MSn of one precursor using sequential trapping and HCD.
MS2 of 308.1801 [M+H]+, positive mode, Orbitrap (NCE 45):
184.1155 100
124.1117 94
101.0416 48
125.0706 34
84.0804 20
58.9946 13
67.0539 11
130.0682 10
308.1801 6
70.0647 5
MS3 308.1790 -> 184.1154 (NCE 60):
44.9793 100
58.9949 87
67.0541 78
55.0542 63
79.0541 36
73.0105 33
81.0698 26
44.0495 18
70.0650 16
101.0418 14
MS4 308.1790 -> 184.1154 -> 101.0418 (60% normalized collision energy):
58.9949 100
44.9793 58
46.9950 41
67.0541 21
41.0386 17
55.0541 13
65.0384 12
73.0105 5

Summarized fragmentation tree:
C16H26N3OS+ -(C6H8N2O)-> C10H18NS+ -(C5H9N)-> C5H9S+
Predicted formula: C16H25N3OS. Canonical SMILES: CCc1cnc(OC2CCN(C3CCSCC3)CC2)nc1.
